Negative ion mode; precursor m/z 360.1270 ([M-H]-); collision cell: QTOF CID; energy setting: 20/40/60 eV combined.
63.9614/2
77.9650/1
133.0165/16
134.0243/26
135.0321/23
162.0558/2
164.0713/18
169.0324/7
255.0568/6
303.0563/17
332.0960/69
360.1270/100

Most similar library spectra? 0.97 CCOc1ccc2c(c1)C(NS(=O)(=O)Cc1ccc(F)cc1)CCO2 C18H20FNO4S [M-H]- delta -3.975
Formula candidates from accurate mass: C20H16FN5O (+1.1 ppm), C19H23NO4S (-1.4 ppm), C12H28NO7PS (+5.2 ppm); 80 CHNOPSFCl formulas within 10 ppm
Molecular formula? C19H23NO4S
Putative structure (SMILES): CCOc1ccc2c(c1)C(NS(=O)(=O)Cc1cccc(C)c1)CCO2
